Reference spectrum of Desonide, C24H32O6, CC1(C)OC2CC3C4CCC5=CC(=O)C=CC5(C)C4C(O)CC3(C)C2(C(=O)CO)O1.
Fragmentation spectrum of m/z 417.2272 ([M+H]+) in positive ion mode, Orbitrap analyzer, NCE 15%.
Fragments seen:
peaks <- data.frame(mass_to_charge = c(147.0801, 173.0959, 225.1270, 295.1687, 305.1531, 323.1635, 341.1740, 399.2156),
  intensity = c(42, 33, 32, 47, 44, 100, 52, 96),
  label = c("C10H11O+", "C12H13O+", "C16H17O+", "C20H23O2+", "C21H21O2+", "C21H23O3+", "C21H25O4+", "C24H31O5+"))
